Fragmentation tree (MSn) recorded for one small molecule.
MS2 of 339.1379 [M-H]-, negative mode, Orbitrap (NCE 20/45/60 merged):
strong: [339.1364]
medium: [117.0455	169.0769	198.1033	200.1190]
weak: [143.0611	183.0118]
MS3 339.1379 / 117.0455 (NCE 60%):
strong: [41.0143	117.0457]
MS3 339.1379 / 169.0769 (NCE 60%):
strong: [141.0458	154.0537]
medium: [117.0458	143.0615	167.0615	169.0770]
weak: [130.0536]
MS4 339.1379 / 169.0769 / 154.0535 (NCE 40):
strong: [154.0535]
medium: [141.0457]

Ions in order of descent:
C19H20ClN4-, minus C12H15ClN2 gives C7H5N2-
C19H20ClN4-, minus C8H11ClN2 gives C11H9N2-, minus CH3 gives C10H6N2-
{"formula": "C19H21ClN4", "smiles": "Clc1cccc(CN=C2Nc3ccccc3NC23CCNCC3)c1", "name": "Liproxstatin-1"}
